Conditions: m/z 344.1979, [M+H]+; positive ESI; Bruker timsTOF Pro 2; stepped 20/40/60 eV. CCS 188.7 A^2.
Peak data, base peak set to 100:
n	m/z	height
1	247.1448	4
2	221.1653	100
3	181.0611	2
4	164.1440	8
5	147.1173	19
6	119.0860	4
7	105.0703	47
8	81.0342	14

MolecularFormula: C19H25N3O3
Putative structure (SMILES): Cc1cccc(C(C)(C)CNC(=O)CNC(=O)NCc2ccco2)c1
